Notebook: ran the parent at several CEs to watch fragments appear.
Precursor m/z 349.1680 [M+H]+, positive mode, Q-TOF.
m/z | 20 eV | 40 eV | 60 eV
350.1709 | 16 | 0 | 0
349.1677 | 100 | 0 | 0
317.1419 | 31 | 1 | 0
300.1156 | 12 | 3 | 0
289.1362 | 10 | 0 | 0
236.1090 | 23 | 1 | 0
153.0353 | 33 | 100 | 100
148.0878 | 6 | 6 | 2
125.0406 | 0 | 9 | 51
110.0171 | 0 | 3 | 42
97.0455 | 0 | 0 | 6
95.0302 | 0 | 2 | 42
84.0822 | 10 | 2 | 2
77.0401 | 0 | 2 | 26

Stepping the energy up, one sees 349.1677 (C17H22FN4O3+) lose its lead to 153.0353 (C8H6FO2+).
fragments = 317.1419 C16H18FN4O2+; 300.1156 C16H15FN3O2+; 236.1090 C13H15FNO2+; 153.0353 C8H6FO2+; 125.0406 C7H6FO+; 95.0302 C6H4F+
formula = C17H21FN4O3
smiles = COCc1n[nH]c(C2CCCCN2C(=O)c2cccc(OC)c2F)n1
